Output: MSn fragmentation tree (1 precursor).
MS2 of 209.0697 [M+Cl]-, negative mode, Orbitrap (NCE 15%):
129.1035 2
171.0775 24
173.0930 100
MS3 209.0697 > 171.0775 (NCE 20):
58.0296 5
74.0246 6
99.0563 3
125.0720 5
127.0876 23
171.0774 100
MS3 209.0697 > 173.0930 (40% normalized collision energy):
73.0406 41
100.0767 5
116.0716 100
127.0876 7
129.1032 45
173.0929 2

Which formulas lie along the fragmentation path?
C7H14ClN2O3- -(ClH3)-> C7H11N2O3-
C7H14ClN2O3- -(ClH)-> C7H13N2O3-
What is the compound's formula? C7H14N2O3. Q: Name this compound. Glycyl-L-valine. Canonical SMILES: CC(C)C(NC(=O)CN)C(=O)O.
